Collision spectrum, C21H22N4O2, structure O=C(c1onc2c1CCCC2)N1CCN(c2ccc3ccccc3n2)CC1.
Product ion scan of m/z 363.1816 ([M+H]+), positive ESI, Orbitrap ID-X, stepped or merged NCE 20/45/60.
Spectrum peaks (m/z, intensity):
1) 363.181 | 999 <C21H23N4O2+>
2) 240.113 | 87 <C14H14N3O+>
3) 214.134 | 81 <C13H16N3+>
4) 212.118 | 106 <C13H14N3+>
5) 197.107 | 195 <C13H13N2+>
6) 193.097 | 148 <C10H13N2O2+>
7) 171.092 | 755 <C11H11N2+>
8) 169.076 | 114 <C11H9N2+>
9) 157.076 | 119 <C10H9N2+>
10) 150.055 | 103 <C8H8NO2+>
11) 146.060 | 167
12) 145.076 | 309 <C9H9N2+>
13) 144.081 | 77
14) 128.049 | 89 <C9H6N+>
15) 124.075 | 54 <C7H10NO+>
16) 122.060 | 113 <C7H8NO+>
17) 94.065 | 115 <C6H8N+>
18) 82.065 | 64 <C5H8N+>
19) 67.054 | 164
20) 55.054 | 59 <C4H7+>
